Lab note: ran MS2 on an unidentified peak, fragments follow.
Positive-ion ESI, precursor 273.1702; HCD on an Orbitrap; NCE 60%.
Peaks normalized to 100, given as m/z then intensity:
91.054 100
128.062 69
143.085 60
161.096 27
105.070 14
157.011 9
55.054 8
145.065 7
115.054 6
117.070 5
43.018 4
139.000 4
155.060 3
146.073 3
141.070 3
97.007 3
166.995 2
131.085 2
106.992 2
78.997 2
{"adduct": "[M+H]+", "formula": "C15H20N4O", "groups": "amide, benzene ring", "smiles": "c1n[nH]c(CN(C)C(=O)c2ccccc2C(C)(C)C)n1"}
